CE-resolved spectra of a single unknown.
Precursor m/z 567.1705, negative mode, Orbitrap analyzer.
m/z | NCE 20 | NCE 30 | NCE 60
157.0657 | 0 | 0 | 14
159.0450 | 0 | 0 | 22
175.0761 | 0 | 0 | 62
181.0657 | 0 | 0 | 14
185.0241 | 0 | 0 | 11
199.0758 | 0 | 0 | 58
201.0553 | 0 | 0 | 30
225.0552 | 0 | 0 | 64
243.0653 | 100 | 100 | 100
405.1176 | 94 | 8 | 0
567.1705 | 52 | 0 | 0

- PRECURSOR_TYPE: [M-H]-
- Composition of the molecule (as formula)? C26H32O14
- Based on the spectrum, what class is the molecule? Stilbene glycosides
- Which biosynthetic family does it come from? Shikimates and Phenylpropanoids; Stilbenoids
- Proposed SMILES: OCC1OC(Oc2cc(O)cc(C=Cc3ccc(OC4OC(CO)C(O)C(O)C4O)cc3O)c2)C(O)C(O)C1O
- Proposed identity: Mulberroside A
